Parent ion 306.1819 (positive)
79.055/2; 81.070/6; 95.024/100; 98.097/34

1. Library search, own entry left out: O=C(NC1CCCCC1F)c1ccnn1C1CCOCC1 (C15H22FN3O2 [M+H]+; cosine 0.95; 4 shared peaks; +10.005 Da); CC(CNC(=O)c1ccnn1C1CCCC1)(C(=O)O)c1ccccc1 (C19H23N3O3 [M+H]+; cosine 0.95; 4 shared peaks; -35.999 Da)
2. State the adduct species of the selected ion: [M+H]+
3. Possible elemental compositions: C16H23N3O3 (+2.2 ppm), C14H28NO4P (-3.2 ppm), C15H28ClNO3 (-3.8 ppm), C16H23F4N (-6.7 ppm); 15 CHNOPSFCl formulas within 10 ppm
4. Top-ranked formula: C16H23N3O3
5. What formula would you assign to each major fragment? 98.097 C6H12N+, 95.024 C4H3N2O+, 81.070 C6H9+
6. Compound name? 1-[1-(cyclobutylmethyl)-1H-pyrazole-5-amido]cyclohexane-1-carboxylic acid
7. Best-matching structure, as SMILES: O=C(NC1(C(=O)O)CCCCC1)c1ccnn1CC1CCC1
8. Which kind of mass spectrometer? Bruker timsTOF Pro 2
9. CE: 60 eV
10. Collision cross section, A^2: 176.6
